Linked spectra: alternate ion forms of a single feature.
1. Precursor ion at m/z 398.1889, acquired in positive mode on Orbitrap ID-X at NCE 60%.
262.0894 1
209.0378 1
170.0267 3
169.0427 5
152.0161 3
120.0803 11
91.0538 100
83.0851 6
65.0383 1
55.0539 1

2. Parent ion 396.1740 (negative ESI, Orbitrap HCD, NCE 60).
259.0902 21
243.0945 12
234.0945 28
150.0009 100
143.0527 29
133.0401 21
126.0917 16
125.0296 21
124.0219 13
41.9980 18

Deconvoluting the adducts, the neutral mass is 397.1816 from 398.1889 as [M+H]+, 397.1813 from 396.1740 as [M-H]-.
1. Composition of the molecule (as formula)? C22H27N3O2S
2. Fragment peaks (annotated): from the [M+H]+ precursor, 169.0427 C7H9N2OS+, 152.0161 C7H6NOS+, 120.0803 C8H10N+, 91.0538 C7H7+, 83.0851 C6H11+
3. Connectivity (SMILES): NC(=O)c1c(NC(=O)C2CCCCC2)sc2c1CCN(Cc1ccccc1)C2
